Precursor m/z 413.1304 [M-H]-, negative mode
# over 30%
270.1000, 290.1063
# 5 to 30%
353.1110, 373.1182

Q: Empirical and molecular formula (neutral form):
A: C17H20F6N2O3
Q: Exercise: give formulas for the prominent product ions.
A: 373.1182 C17H17F4N2O3-, 353.1110 C17H16F3N2O3-
Q: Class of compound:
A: Benzoic acids and derivatives
Q: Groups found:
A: amide, secondary amine, benzene ring, piperidine, trifluoromethyl
Q: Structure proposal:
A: O=C(NCC1CCCCN1)c1cc(OCC(F)(F)F)ccc1OCC(F)(F)F
Q: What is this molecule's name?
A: flecainide
Q: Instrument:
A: Orbitrap ID-X
Q: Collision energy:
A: 20% (normalized)
